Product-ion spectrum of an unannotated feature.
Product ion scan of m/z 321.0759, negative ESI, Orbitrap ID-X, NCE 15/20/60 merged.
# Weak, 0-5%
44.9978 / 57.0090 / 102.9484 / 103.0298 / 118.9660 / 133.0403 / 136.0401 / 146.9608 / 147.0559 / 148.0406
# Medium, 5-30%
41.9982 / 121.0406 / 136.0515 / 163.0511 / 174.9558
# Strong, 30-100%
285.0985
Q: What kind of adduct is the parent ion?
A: [M+Cl]-
Q: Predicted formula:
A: C14H14N4O3
Q: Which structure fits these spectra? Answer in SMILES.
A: Cc1ncc(CO)c(C=NNC(=O)c2ccncc2)c1O
Q: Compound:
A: Pyridoxal isonicotinoyl hydrazone
